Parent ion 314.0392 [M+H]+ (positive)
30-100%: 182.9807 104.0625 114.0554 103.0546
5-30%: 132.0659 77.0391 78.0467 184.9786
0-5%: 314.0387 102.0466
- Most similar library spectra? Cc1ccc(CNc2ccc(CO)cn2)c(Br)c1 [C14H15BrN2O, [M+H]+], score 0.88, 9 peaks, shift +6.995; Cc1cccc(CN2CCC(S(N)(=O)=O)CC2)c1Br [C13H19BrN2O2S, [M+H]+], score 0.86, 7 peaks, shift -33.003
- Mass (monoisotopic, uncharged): 313.0314
- Formula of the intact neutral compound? C13H16BrNO3
- Label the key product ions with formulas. 182.9807 C8H8Br+, 132.0659 C5H10NO3+, 114.0554 C5H8NO2+, 104.0625 C8H8+, 103.0546 C8H7+, 78.0467 C6H6+, 77.0391 C6H5+
- Mass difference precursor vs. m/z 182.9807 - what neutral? C5H9NO3
- Inferred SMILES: CC(C(=O)O)C(=O)N(C)C(C)c1ccccc1Br
- MS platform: Bruker timsTOF Pro 2
- Which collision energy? 20/40/60 eV combined
